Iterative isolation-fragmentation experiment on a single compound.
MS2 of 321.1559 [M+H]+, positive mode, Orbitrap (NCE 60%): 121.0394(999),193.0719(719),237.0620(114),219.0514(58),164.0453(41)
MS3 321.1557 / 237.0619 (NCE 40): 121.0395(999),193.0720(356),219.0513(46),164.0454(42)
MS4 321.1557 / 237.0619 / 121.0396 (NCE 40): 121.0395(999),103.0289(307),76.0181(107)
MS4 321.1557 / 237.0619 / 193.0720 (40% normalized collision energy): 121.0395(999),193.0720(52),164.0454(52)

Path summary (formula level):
C15H21N4O4+, minus C6H12 gives C9H9N4O4+, minus CO2 gives C8H9N4O2+
Question: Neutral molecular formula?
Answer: C15H20N4O4
Question: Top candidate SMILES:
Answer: CCOc1ccc(-c2noc(CNC(=O)OC(C)(C)C)n2)cn1
